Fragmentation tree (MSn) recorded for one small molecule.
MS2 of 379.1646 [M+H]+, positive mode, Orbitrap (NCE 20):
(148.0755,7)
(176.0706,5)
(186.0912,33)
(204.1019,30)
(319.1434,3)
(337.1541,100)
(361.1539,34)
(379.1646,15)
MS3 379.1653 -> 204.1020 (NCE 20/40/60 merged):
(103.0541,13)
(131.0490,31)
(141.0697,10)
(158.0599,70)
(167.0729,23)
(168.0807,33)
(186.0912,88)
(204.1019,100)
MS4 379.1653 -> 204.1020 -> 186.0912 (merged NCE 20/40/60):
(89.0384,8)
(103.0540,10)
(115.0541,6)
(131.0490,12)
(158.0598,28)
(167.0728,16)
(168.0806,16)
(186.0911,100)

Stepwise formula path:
C22H23N2O4+ -(C10H9NO2)-> C12H14NO2+ -(H2O)-> C12H12NO+
1. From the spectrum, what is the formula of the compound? C22H22N2O4
2. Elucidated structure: C1(=O)OC2(CCCN(C(=O)Cc3ccc(NC(C)=O)cc3)C2)c2ccccc21
